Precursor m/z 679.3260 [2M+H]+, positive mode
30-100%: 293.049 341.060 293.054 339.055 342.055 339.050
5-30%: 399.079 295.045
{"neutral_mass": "339.1583", "formula": "C19H21N3O3", "precursor_ion": "C38H43N6O6+", "instrument": "Bruker timsTOF Pro 2", "collision_energy": "60 eV", "ccs": "244.1"}
